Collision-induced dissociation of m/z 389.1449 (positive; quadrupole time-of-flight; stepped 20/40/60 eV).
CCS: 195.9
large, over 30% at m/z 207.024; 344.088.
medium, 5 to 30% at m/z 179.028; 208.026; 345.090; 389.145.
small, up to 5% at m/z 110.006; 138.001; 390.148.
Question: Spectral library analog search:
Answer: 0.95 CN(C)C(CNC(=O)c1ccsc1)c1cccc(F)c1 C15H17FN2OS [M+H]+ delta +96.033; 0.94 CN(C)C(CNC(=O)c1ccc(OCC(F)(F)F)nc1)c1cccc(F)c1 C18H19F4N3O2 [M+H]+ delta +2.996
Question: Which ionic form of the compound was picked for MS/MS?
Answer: [M+H]+
Question: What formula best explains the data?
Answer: C19H21FN4O2S
Question: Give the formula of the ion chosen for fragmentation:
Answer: C19H22FN4O2S+
Question: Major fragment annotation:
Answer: 344.088 C17H15FN3O2S+
Question: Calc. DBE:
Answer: 11
Question: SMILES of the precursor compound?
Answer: Cc1c(C(=O)NCC(c2cccc(F)c2)N(C)C)sc2ncn(C)c(=O)c12
Question: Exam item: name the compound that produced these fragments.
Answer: N-[2-(dimethylamino)-2-(3-fluorophenyl)ethyl]-3,5-dimethyl-4-oxo-3H,4H-thieno[2,3-d]pyrimidine-6-carboxamide
